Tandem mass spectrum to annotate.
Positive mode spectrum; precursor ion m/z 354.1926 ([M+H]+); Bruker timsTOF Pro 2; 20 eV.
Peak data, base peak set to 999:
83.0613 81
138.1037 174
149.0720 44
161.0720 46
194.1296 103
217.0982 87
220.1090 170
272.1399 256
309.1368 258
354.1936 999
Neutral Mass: 353.1852
Precursor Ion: C19H24N5O2+
Fragments: 309.1368 C17H17N4O2+; 272.1399 C15H18N3O2+; 220.1090 C11H14N3O2+; 194.1296 C10H16N3O+; 138.1037 C7H12N3+
Neutral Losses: C2H7N (dimethylamine or ethylamine) to 309.1368
Formula: C19H23N5O2
Rdbe: 11
Groups: amide, lactam, pyridine, imidazole
Smiles: CCN1C(=O)CC(C(=O)Nc2cccnc2C2CC2)C1c1nccn1C
Name: (2S,3S)-N-(2-cyclopropylpyridin-3-yl)-1-ethyl-2-(1-methyl-1H-imidazol-2-yl)-5-oxopyrrolidine-3-carboxamide
